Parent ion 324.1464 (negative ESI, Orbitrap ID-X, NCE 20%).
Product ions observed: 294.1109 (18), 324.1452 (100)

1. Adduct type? [M-H]-
2. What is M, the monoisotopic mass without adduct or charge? 325.1539
3. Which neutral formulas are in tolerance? C9H20F5N5O2 (-0.1 ppm), C17H19N5O2 (-0.6 ppm), C14H20FN5O3 (-4.1 ppm), C14H25F2NO3S (+4.2 ppm); 15 CHNOPSFCl formulas within 5 ppm
4. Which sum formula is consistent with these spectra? C17H19N5O2
5. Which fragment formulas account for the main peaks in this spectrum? 294.1109 C16H14N4O2-
6. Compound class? Isoquinoline quinones
7. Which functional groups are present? ketone, primary amine, aniline nitrogen, benzene ring, pyridine
8. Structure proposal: NCCNc1ccc(NCCN)c2c1C(=O)c1ccncc1C2=O
9. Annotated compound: Pixantrone
